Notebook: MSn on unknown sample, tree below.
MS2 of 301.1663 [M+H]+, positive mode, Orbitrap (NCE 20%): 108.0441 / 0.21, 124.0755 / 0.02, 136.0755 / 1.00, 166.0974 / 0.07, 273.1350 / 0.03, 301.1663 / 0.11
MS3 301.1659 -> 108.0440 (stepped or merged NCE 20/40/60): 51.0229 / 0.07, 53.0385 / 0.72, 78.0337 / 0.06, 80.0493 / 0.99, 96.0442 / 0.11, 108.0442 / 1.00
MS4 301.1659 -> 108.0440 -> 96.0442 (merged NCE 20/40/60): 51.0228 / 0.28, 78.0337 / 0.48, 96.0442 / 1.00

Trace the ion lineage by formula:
C16H21N4O2+ -(C10H15N3O)-> C6H6NO+ -(C)-> C5H6NO+
Q: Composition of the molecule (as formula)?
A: C16H20N4O2
Q: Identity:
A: N-[(2-ETHOXYPYRIDIN-3-YL)METHYL]-4,5,6,7-TETRAHYDRO-1H-INDAZOLE-3-CARBOXAMIDE
Q: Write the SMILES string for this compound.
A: CCOc1ncccc1CNC(=O)c1n[nH]c2c1CCCC2
